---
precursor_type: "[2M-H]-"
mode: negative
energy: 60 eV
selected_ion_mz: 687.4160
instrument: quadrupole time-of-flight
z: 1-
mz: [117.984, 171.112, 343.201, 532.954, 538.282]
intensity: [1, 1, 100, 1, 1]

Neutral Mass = 344.2100
Formula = C20H28N2O3
Smiles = CC(NC(=O)CC1CCC(C)(C)CC1)c1ccc2c(c1)NC(=O)CO2
